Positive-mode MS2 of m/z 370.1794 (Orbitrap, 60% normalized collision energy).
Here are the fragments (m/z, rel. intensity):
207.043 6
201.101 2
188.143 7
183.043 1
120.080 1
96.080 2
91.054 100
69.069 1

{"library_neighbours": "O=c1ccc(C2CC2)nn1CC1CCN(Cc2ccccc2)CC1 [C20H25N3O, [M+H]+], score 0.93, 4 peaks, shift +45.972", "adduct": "[M+H]+", "neutral_mass": "369.1720", "candidate_formulas": "C20H24ClN5 (+0.3 ppm), C14H25F2N3O6 (+2.7 ppm), C14H25F6NO3 (-4.7 ppm); 34 CHNOPSFCl formulas within 5 ppm", "formula": "C20H24ClN5", "precursor_ion": "C20H25ClN5+", "diagnostic_ions": "91.054 = benzyl/tropylium", "smiles": "CC1CCN(Cc2ccccc2)CC1N(C)c1nc(Cl)nc2[nH]ccc12"}
